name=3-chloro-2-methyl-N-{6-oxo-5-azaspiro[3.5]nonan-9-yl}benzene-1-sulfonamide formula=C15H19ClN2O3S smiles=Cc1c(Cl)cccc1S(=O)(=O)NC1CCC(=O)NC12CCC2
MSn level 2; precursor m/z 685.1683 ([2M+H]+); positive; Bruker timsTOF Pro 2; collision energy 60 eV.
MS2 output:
+++, 30-100%	138.0916 [C8H12NO+]
++, 5-30%	82.0649 [C5H8N+] 94.0651 [C6H8N+] 95.0855 [C7H11+] 110.0973 [C7H12N+] 125.0152 [C7H6Cl+] 266.9988 [C11H8ClN2O2S+]
CCS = 241.7
